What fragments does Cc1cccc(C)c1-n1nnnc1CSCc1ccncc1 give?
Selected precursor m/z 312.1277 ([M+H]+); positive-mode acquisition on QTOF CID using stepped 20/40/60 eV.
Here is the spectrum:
strong (>30%): 124.022 [C6H6NS+] 80.050 [C5H6N+] 138.038 [C7H8NS+]
medium (5-30%): 93.058 [C6H7N+] 161.108 106.066 205.080 146.085 312.128 [C16H18N5S+] 120.081 132.081
weak (<5%): 145.079
